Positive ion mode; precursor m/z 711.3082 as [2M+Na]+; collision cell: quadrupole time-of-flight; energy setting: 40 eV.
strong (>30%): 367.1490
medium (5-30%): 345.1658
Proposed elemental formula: C16H20N6O3.
